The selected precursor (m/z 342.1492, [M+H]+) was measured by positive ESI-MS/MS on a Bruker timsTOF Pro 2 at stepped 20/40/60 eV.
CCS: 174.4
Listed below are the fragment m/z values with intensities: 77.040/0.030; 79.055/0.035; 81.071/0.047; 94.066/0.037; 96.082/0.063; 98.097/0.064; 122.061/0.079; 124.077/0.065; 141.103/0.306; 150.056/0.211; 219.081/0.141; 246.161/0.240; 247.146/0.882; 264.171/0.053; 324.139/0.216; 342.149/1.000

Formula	C15H23N3O4S
Smiles	CS(=O)(=O)NCC1CCCCN1C(=O)c1noc2c1CCCC2
